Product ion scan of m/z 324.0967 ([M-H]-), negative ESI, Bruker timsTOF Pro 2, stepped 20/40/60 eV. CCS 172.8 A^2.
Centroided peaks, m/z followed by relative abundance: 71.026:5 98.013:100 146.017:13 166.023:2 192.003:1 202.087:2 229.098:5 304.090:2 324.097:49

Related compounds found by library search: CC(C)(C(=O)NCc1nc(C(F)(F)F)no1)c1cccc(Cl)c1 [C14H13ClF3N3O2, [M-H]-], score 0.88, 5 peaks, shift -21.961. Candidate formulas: C15H14F3N3O2 (+0.5 ppm), C17H18ClF2NO (-1.6 ppm), C12H24ClN3OS2 (-2.9 ppm), C13H13F6N3 (+8.0 ppm); 60 CHNOPSFCl formulas within 10 ppm. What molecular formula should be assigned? C15H14F3N3O2. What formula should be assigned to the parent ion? C15H13F3N3O2-. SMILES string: O=C(NCc1nc(C(F)(F)F)no1)C1CCCc2ccccc21.
